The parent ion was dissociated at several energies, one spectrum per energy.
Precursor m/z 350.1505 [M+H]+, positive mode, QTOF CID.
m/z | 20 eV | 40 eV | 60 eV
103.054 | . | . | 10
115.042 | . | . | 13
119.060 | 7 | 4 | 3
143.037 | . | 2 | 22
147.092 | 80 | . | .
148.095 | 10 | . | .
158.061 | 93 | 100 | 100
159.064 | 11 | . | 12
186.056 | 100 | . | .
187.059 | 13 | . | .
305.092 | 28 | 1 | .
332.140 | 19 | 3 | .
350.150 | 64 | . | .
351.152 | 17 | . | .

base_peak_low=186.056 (C11H8NO2+); base_peak_high=158.061 (C10H8NO+)
FORMULA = C20H19N3O3
SMILES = CCNC(=O)c1cccc(NC(=O)c2ccc3cc(OC)ccc3n2)c1
